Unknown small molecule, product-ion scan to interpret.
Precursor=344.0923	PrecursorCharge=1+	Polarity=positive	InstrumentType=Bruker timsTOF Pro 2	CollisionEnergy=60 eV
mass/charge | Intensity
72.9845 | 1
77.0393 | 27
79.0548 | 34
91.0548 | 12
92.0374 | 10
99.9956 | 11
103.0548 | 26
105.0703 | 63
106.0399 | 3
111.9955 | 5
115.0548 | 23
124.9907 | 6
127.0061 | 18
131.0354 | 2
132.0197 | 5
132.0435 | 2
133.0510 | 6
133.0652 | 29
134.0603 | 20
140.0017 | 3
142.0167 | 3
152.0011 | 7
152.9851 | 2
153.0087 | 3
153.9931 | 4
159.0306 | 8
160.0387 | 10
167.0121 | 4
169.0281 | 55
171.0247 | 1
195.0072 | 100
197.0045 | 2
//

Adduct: [M+H]+
Formula: C16H14ClN5O2
Smiles: O=C(Nc1nc2ccc(Cl)cn2n1)NC1c2ccccc2CC1O
